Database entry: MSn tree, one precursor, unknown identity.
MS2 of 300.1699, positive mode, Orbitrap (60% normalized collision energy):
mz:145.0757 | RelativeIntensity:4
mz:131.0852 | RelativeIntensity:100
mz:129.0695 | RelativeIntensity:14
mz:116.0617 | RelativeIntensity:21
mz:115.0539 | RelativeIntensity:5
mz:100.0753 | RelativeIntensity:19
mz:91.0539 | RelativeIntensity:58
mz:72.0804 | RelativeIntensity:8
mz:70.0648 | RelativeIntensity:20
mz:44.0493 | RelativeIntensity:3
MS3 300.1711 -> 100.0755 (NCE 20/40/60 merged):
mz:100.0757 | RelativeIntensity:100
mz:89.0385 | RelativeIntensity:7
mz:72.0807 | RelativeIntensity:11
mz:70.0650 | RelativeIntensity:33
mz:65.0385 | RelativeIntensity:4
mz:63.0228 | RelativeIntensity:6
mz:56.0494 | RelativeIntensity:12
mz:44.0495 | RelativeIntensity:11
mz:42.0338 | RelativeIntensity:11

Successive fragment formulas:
C17H22N3O2+ -(C12H12N2O)-> C5H10NO+
ADDUCT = [M+H]+
FORMULA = C17H21N3O2
SMILES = CN1CCOC(c2nc(Cc3ccc4c(c3)CCC4)no2)C1
